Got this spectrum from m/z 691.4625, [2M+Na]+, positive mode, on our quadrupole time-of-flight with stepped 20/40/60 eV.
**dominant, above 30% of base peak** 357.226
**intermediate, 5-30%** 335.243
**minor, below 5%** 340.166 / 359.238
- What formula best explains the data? C18H30N4O2
- Write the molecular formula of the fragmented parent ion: C36H60N8NaO4+
